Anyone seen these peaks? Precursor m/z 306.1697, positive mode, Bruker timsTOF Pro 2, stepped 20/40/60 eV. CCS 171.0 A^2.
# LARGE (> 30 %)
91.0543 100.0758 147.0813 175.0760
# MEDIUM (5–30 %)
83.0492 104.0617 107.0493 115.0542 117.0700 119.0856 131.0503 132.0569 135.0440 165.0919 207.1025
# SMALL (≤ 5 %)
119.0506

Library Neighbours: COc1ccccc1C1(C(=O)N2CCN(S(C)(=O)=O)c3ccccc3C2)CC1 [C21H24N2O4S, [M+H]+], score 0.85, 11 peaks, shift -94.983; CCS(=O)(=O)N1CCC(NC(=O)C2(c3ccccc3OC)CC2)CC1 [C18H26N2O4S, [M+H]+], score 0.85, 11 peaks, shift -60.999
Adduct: [M+H]+
Neutral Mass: 305.1627
Formula: C17H23NO4
Smiles: COC(=O)CC(C)(NC(=O)C1CC1C)c1cccc(OC)c1
